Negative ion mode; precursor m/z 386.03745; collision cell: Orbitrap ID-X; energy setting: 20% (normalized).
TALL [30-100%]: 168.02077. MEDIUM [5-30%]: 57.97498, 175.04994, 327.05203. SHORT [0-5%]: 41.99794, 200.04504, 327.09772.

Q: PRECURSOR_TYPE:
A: [M-H]-
Q: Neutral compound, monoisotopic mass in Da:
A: 387.0444
Q: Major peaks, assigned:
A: 41.99794 CNO-
Q: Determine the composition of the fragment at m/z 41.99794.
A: CNO-
Q: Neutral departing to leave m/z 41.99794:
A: C17H13ClN2O2S
Q: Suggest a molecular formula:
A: C18H14ClN3O3S
Q: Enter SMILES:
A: c1cc(C(=O)NC(=S)Nc2ccc3c(c2)C(=O)N(C)C3=O)cc(Cl)c1C
Q: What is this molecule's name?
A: N-(3-chloro-4-methylbenzoyl)-N'-(2-methyl-1,3-dioxo-2,3-dihydro-1H-isoindol-5-yl)thiourea
